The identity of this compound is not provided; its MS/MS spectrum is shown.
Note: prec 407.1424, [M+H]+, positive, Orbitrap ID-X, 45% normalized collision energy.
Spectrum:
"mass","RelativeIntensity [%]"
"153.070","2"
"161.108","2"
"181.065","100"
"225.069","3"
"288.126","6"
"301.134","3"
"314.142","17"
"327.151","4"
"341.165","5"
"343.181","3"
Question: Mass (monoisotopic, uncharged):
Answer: 406.1351
Question: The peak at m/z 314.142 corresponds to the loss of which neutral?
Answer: C2H5O2S
Question: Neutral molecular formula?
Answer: C23H22N2O3S
Question: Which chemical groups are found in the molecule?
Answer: amide; aniline nitrogen; sulfonamide; benzene ring
Question: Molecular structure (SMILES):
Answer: O=C(Nc1ccc(N2CCCCS2(=O)=O)cc1)c1ccc(-c2ccccc2)cc1
